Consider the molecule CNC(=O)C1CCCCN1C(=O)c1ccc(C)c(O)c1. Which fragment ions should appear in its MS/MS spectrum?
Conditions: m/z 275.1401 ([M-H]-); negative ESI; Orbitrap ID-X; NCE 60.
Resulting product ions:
INTENSE (above 30% of base peak): 132.0446 107.0495 41.9980
